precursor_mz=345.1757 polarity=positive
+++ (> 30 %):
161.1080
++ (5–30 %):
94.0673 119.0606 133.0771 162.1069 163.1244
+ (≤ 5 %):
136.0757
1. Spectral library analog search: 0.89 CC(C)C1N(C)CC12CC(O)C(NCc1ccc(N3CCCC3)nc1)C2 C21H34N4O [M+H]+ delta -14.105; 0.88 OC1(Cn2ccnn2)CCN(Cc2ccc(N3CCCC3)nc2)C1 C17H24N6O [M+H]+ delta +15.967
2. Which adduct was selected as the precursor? [M+H]+
3. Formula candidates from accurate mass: C15H31ClFO3P (+0.3 ppm), C15H22F6N2 (-0.9 ppm), C18H24N4OS (+3.9 ppm), C11H25FN4O7 (-6.7 ppm); 49 CHNOPSFCl formulas within 10 ppm
4. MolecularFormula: C18H24N4OS
5. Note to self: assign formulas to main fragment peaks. 163.1244 C10H15N2+, 161.1080 C10H13N2+, 133.0771 C8H9N2+, 119.0606 C7H7N2+
6. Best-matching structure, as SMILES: Cc1csc(C2COCCN2Cc2ccc(N3CCCC3)nc2)n1
7. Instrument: Bruker timsTOF Pro 2
8. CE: 20/40/60 eV combined
9. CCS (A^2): 272.3
